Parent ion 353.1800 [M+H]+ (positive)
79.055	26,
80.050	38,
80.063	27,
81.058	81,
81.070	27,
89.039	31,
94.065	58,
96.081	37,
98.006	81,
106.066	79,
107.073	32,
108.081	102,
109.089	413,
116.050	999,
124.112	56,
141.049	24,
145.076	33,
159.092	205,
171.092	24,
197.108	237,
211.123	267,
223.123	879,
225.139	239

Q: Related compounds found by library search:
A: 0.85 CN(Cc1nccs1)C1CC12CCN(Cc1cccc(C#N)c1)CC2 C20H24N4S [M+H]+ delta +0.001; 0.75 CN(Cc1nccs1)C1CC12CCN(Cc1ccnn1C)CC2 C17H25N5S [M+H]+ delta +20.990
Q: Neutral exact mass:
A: 352.1722
Q: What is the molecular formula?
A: C20H24N4S
Q: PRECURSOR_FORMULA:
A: C20H25N4S+
Q: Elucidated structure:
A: CN(Cc1nccs1)C1CC12CCN(Cc1ccc(C#N)cc1)CC2
Q: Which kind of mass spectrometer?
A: Bruker timsTOF Pro 2
Q: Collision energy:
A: 40 eV
Q: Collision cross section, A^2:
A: 183.4
